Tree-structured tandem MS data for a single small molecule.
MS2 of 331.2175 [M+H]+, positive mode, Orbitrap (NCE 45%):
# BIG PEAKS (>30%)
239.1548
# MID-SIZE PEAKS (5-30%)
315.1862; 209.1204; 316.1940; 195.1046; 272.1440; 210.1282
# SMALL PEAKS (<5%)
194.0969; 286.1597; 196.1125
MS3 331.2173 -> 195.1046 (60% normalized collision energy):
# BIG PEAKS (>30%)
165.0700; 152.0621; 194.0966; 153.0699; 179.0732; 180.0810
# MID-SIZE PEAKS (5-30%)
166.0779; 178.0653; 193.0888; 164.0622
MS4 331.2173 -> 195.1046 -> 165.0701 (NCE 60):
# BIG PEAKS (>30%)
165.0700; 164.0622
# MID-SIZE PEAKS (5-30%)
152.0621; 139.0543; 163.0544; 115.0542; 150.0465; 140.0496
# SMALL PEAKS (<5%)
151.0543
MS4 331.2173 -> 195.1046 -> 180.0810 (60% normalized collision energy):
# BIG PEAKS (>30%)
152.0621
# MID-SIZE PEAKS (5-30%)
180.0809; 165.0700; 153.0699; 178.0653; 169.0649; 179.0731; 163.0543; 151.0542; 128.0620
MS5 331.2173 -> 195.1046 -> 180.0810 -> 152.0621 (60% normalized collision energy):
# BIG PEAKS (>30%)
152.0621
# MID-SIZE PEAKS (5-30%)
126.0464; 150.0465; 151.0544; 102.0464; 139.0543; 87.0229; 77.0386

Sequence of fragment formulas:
C23H27N2+ -(C9H14N)-> C14H13N+ -(CH4N)-> C13H9+
C23H27N2+ -(C9H14N)-> C14H13N+ -(CH3)-> C13H10N+ -(CH2N)-> C12H8+
formula	C23H26N2
name	Leucomalachite green
smiles	CN(C)c1ccc(C(c2ccccc2)c2ccc(N(C)C)cc2)cc1
